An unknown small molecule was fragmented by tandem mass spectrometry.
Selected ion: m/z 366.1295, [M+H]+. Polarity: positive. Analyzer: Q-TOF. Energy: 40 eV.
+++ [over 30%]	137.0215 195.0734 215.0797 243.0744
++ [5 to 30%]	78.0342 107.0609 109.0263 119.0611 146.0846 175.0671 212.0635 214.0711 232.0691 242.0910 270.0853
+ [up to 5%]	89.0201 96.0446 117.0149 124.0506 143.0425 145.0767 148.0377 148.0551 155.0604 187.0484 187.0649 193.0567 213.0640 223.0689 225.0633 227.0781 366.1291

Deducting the [M+H]+ adduct from the precursor gives 366.1295 - 1.0073 = 365.1222 Da.
Formula: C15H14F3N7O, +2.8 ppm, RDBE 11 (one of 98 candidates at 10 ppm).
Working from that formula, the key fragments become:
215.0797 C10H10F3N2+, loss of C5H5N5O
213.0640 C10H8F3N2+, loss of C5H7N5O
193.0567 C10H7F2N2+, loss of C5H8FN5O
187.0484 C8H6F3N2+, loss of C7H9N5O
175.0671 C10H8FN2+, loss of C5H7F2N5O
109.0263 C4H4F3+, loss of C11H11N7O
107.0609 C6H7N2+, loss of C9H8F3N5O
89.0201 C4H3F2+, loss of C11H12FN7O
78.0342 C5H4N+, loss of C10H11F3N6O
Annotation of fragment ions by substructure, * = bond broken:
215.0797 *C1(C(F)(F)F)CCN(c2ccccn2)C1
213.0640 *C1(C(F)(F)F)CCN(c2ccccn2)C1
78.0342 *c1ccccn1
The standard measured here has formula C15H14F3N7O and structure Cn1cc(-c2noc(C3(C(F)(F)F)CCN(c4ccccn4)C3)n2)nn1.
